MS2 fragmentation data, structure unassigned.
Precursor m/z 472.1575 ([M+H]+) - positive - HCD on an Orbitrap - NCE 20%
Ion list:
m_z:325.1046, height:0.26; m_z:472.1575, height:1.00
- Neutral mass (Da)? 471.1502
- Assign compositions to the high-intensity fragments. 325.1046 C15H13N6O3+
- What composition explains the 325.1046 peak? C15H13N6O3+
- Which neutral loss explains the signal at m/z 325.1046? C5H9NO4
- Formula: C20H21N7O7
- Identify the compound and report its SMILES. Nc1nc(=O)c2c([nH]1)NCC1CN(c3ccc(C(=O)NC(CCC(=O)O)C(=O)O)cc3)C(=O)N21
